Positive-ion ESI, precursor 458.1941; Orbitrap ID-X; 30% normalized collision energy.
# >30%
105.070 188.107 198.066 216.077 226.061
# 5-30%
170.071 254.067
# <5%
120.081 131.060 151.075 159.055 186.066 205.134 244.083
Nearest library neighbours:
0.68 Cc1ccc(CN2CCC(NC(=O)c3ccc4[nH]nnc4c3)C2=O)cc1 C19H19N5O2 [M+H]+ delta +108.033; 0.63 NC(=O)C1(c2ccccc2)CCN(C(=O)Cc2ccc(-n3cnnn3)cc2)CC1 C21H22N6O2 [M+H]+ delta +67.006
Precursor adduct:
[M+H]+
Determine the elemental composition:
C24H23N7O3
Which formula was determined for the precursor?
C24H24N7O3+
Propose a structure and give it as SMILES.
O=C(Cn1cnc2c(nnn2-c2ccccc2)c1=O)NCc1ccccc1CN1CCCC1=O
